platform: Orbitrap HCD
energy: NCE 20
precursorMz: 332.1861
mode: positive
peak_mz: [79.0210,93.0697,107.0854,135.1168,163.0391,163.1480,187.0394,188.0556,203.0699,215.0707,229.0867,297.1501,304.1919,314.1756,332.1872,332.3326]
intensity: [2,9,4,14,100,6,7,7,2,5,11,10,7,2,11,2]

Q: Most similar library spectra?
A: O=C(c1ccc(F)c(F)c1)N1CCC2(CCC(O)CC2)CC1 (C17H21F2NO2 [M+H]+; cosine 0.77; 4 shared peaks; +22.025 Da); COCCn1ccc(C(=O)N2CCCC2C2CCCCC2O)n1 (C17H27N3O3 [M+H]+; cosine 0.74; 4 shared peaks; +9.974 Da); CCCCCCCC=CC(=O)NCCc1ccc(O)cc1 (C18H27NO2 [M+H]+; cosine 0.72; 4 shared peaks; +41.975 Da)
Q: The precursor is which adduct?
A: [M+NH4]+
Q: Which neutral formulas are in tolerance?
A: C14H25F3O2S (-1.5 ppm), C19H22O4 (+1.5 ppm), C17H24F2OS (+2.2 ppm); 18 CHNOPSFCl formulas within 5 ppm
Q: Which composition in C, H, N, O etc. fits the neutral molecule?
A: C19H22O4
Q: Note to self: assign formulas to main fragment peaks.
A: 297.1501 C19H21O3+, 229.0867 C14H13O3+, 215.0707 C13H11O3+, 163.0391 C9H7O3+, 135.1168 C10H15+, 107.0854 C8H11+, 93.0697 C7H9+
Q: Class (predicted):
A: Lipids and lipid-like molecules > Prenol lipids > Terpene lactones
Q: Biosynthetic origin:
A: Shikimates and Phenylpropanoids / Coumarins / Simple coumarins
Q: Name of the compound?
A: Anisocoumarin h
Q: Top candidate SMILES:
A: CC(C)=CC(O)CC(C)=CCOc1ccc2ccc(=O)oc2c1
Q: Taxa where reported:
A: Zanthoxylum schinifolium, Baccharis darwinii, Zanthoxylum rhoifolium, Clausena excavata and others
